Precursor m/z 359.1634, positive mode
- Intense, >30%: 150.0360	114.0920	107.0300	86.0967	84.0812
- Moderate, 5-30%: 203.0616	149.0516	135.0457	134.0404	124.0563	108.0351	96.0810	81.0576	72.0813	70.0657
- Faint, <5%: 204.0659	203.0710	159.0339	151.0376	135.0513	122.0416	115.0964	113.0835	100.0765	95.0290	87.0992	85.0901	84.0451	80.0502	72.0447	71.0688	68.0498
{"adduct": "[M+H]+", "formula": "C17H19FN6O2", "fragments": "107.0300 C7H4F+; 86.0967 C5H12N+; 84.0812 C5H10N+", "groups": "tertiary amine; benzene ring; morpholine; aryl fluoride", "smiles": "CC1CN(C)CC(c2nc(-c3ccc(Cn4cncn4)c(F)c3)no2)O1", "instrument": "Bruker timsTOF Pro 2", "collision_energy": "60 eV", "ccs": "201.2"}
